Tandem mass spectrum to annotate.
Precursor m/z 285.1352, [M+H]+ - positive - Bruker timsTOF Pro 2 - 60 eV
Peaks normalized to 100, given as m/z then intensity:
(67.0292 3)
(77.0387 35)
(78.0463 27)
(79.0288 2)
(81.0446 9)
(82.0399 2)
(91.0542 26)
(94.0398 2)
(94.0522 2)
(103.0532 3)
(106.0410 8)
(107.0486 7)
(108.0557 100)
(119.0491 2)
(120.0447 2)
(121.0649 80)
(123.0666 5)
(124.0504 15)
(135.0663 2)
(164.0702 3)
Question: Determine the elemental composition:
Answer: C15H16N4O2
Question: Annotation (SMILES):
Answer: COc1ccc(CCc2nc(-c3cnn(C)c3)no2)cc1
